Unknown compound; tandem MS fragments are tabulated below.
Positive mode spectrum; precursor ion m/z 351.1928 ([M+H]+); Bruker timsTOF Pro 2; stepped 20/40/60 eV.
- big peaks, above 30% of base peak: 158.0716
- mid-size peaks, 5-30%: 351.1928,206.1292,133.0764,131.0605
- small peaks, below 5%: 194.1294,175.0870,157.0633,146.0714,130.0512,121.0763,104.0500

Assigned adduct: [M+H]+. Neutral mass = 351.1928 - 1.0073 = 350.1855 Da.
My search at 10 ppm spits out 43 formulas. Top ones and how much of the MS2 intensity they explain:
C19H22N6O 0.0 ppm, 97%
C16H23FN6O2 -3.2 ppm, 97%
C18H26F4O2 -3.9 ppm, 83%
C17H27N4O2P -4.7 ppm, 97%
C18H27ClN4O -5.2 ppm, 97%
Rather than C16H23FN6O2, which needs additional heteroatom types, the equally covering C19H22N6O is selected (0.0 ppm, RDBE 12).
Which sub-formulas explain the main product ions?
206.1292 C11H16N3O+, loss of C8H7N3
158.0716 C9H8N3+, loss of C10H15N3O
133.0764 C8H9N2+, loss of C11H14N4O
131.0605 C8H7N2+, loss of C11H16N4O
130.0512 C8H6N2+, loss of C11H17N4O
Cleaved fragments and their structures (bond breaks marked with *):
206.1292 *CC1CCC(=O)N(C)C1c1cnn(C)c1
158.0716 *CNc1ccnc2ccncc12
131.0605 *c1ccnc2ccncc12
130.0512 *c1ccnc2ccncc12
The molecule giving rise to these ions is CN1C(=O)CCC(CNc2ccnc3ccncc23)C1c1cnn(C)c1 (C19H22N6O).
